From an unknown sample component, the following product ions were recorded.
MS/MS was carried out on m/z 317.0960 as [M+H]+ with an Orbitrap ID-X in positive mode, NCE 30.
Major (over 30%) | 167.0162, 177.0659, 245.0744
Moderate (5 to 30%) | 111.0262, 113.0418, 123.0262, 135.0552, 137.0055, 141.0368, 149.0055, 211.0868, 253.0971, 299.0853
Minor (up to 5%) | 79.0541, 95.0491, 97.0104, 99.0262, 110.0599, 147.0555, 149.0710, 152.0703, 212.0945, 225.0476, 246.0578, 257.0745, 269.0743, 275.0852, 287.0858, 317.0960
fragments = 245.0744 C13H13N2OS+, 177.0659 C9H9N2O2+, 167.0162 C8H7O2S+, 123.0262 C7H7S+, 111.0262 C6H7S+
formula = C16H16N2O3S
rdbe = 10
smiles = CC(=O)Nc1cccc(NC(=O)c2cc3c(s2)CCOC3)c1
name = N-(3-acetamidophenyl)-4H,6H,7H-thieno[3,2-c]pyran-2-carboxamide
